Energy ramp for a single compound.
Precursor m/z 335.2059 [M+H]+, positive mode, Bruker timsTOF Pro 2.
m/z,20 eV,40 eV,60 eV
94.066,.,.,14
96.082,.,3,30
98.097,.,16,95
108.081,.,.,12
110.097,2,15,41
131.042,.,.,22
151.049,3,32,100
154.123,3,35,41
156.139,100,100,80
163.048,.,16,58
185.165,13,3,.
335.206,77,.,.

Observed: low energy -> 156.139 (C9H18NO+) base peak; high energy -> 151.049 (C5H6F3N2+) base peak.
{"fragments": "185.165 C10H21N2O+; 163.048 C6H6F3N2+; 156.139 C9H18NO+; 154.123 C9H16NO+; 151.049 C5H6F3N2+; 110.097 C7H12N+; 108.081 C7H10N+; 98.097 C6H12N+", "formula": "C15H25F3N4O", "smiles": "CC(O)CN1CCC(CNCc2nccn2CC(F)(F)F)CC1"}
